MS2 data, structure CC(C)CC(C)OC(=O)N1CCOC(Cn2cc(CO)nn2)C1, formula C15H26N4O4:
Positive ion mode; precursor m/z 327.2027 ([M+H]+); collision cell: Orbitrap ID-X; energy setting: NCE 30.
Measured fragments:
strong (>30%): 68.0492 130.0495 105.0695 197.0919 56.0492 178.0969
medium (5-30%): 86.0596 98.0597 100.0753 243.1090
